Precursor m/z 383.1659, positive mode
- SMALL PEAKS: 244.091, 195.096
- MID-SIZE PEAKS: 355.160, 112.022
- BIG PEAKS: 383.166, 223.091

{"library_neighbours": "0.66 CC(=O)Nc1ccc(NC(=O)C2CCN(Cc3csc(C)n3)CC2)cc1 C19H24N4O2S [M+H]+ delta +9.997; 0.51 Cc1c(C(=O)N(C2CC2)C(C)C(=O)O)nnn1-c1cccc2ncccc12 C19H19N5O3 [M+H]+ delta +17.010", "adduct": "[M+H]+", "candidate_formulas": "C19H28ClN2O2P (+2.4 ppm), C19H22N6OS (+2.7 ppm), C13H22ClF3N8 (-5.7 ppm), C21H23ClN4O (+6.8 ppm); 98 CHNOPSFCl formulas within 10 ppm", "formula": "C19H22N6OS", "smiles": "Cc1nc(CN2CCC(C(=O)Nc3cccc(-n4ccnn4)c3)CC2)cs1", "instrument": "Bruker timsTOF Pro 2", "collision_energy": "20 eV", "ccs": "192.2"}
